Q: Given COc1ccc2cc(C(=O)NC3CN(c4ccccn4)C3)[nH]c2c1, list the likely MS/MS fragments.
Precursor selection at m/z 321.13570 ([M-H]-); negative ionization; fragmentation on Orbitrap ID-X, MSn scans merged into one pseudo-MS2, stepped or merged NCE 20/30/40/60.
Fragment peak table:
41.99828 31 CNO-
93.04560 43 C5H5N2-
131.03756 96 C8H5NO-
174.04332 100 C9H6N2O2-
189.06643 96 C10H9N2O2-
212.05889 34 C12H8N2O2-
227.08210 64 C13H11N2O2-
321.13515 34 C18H17N4O2-
